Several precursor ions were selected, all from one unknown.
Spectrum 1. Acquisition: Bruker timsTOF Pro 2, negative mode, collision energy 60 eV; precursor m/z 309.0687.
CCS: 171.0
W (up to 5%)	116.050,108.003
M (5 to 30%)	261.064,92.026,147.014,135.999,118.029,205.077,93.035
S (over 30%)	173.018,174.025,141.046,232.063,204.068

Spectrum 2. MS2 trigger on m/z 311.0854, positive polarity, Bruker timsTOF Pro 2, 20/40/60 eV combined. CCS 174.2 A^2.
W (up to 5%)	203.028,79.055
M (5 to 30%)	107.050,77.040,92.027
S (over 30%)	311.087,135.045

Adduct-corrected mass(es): 310.0760 from 309.0687 as [M-H]-, 310.0781 from 311.0854 as [M+H]+.
FORMULA	C17H14N2O2S
FRAGMENTS	from the [M+H]+ precursor, 135.045 C8H7O2+; 107.050 C7H7O+; 92.027 C6H4O+; 77.040 C6H5+
NAME	3-methoxy-N-(4-phenyl-1,3-thiazol-5-yl)benzamide
SMILES	COc1cccc(C(=O)Nc2scnc2-c2ccccc2)c1
